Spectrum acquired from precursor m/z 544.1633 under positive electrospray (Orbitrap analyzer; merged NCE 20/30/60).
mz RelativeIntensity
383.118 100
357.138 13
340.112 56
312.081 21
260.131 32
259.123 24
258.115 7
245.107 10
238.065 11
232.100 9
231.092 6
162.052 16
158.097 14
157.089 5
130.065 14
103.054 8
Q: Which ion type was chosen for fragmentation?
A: [M+H]+
Q: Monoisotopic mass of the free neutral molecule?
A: 543.1552
Q: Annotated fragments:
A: 383.118 C19H19N4O3S+; 357.138 C18H21N4O2S+; 340.112 C18H18N3O2S+; 238.065 C10H12N3O2S+; 162.052 C7H7F3N+
Q: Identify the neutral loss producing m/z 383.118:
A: C7H6F3N
Q: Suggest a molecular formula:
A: C26H24F3N5O3S
Q: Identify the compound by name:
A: PTUPB
Q: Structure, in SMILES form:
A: NS(=O)(=O)c1ccc(-n2nc(CCCNC(=O)Nc3ccc(C(F)(F)F)cc3)cc2-c2ccccc2)cc1
